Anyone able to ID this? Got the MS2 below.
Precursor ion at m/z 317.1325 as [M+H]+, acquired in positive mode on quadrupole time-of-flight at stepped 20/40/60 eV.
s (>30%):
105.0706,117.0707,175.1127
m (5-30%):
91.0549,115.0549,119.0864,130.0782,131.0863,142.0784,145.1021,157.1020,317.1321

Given [M+H]+, one obtains M = 317.1325 - 1.0073 = 316.1252 Da.
formula_candidates=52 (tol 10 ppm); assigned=C17H20N2O2S; error=+2.1 ppm; rdbe=9
Interpretation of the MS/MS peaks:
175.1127 C12H15O+, loss of C5H6N2OS
145.1021 C11H13+, loss of C6H8N2O2S
131.0863 C10H11+, loss of C7H10N2O2S
119.0864 C9H11+, loss of C8H10N2O2S
117.0707 C9H9+, loss of C8H12N2O2S
105.0706 C8H9+, loss of C9H12N2O2S
91.0549 C7H7+, loss of C10H14N2O2S
Portions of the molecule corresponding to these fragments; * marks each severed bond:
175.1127 *C1(c2ccc(C)cc2)CCOCC1
91.0549 *c1ccc(C)cc1
These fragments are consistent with 4-(4-methylphenyl)-N-[(1,3-thiazol-2-yl)methyl]oxane-4-carboxamide, C17H20N2O2S (Cc1ccc(C2(C(=O)NCc3nccs3)CCOCC2)cc1).
